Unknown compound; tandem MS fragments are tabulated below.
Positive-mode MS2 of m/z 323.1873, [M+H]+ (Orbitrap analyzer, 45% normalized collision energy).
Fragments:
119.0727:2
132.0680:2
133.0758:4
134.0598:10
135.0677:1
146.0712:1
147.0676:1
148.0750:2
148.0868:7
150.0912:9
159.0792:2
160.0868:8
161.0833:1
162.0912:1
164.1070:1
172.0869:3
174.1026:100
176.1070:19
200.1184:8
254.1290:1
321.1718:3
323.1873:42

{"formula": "C19H22N4O", "smiles": "COc1cccc(N2CCN(c3nc4ccccc4n3C)CC2)c1"}
